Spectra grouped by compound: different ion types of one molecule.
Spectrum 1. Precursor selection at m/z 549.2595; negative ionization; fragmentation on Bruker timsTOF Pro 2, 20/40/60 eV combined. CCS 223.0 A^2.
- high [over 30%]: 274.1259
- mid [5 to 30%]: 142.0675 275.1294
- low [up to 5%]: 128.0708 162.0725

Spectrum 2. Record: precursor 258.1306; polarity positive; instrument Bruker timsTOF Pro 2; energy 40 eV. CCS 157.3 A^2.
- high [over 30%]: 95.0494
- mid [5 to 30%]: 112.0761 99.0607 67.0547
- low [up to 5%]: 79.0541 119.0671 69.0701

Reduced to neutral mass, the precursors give 275.1334 from 549.2595 as [2M-H]-; 275.1339 from 258.1306 as [M+H-H2O]+.
Determine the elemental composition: C13H19F2NO3
Major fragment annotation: from the [M+H-H2O]+ precursor, 112.0761 C6H10NO+, 99.0607 C6H8F+, 95.0494 C6H7O+, 79.0541 C6H7+, 67.0547 C5H7+
Connectivity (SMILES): O=C(NC1CCCC1C(=O)O)C1CCC(F)(F)CC1
